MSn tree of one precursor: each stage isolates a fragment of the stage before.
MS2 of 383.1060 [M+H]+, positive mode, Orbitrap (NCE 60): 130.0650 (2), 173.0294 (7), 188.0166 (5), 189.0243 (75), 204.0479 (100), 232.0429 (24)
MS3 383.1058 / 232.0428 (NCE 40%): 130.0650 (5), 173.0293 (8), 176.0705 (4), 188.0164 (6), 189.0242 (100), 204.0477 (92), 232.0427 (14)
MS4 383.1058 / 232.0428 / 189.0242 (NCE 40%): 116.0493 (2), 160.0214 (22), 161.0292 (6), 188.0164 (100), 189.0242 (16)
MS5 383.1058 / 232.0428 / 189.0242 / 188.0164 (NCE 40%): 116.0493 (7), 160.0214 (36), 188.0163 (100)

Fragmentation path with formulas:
C20H19N2O4S+, minus C8H9NO2 gives C12H10NO2S+, minus C2H3O gives C10H7NOS+, minus H gives C10H6NOS+
Empirical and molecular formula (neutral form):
C20H18N2O4S
Tentative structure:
O1CCOc2ccc(NC(=O)CSc3nccc4c(OC)cccc34)cc21
